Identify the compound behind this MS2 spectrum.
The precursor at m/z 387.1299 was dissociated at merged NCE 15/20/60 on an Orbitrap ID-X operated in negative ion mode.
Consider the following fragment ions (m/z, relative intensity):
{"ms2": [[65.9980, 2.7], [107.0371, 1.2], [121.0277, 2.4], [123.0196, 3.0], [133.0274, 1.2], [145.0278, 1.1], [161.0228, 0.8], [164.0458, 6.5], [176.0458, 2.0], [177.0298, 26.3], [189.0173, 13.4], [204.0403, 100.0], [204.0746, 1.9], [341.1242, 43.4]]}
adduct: [M+HCOO]-
neutral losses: CH2O2 (formic acid from the adduct) to 341.1242
formula: C17H18N4O4
name: 2-{3,6-DIMETHYL-4-OXO-4H,5H-[1,2]OXAZOLO[5,4-D]PYRIMIDIN-5-YL}-N-(4-ETHOXYPHENYL)ACETAMIDE
smiles: CCOc1ccc(NC(=O)Cn2c(C)nc3onc(C)c3c2=O)cc1
